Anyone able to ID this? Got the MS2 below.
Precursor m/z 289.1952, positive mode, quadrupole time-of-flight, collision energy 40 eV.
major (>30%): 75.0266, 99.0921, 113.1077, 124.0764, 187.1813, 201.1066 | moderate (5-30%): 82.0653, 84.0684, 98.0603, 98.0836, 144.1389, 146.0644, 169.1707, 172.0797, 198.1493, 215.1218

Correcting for [M+H]+, the parent compound comes out at 289.1952 - 1.0073 = 288.1879 Da.
Mass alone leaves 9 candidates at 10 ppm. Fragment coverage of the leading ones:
C22H24 +0.4 ppm, 0%
C12H22F2N6 +1.8 ppm, 44%
C9H23F3N6O -2.2 ppm, 2%
C14H28N2O2S +2.7 ppm, 98%
Result: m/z 75.0266 explained (C3H7S+, C14H28N2O2S); not explained (C12H22F2N6).
C14H28N2O2S explains the most fragment signal, so it is taken as the formula (+2.7 ppm, 2 rings plus double bonds).
My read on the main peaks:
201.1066 C9H17N2OS+, loss of C5H12O
187.1813 C10H23N2O+, loss of C4H6OS
172.0797 C8H14NOS+, loss of C6H15NO
124.0764 C7H10NO+, loss of C7H19NOS
113.1077 C6H13N2+, loss of C8H16O2S
99.0921 C5H11N2+, loss of C9H18O2S
75.0266 C3H7S+, loss of C11H22N2O2
What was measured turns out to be CSCCC(=O)N1CCN(CC(O)C(C)(C)C)CC1, i.e. C14H28N2O2S.
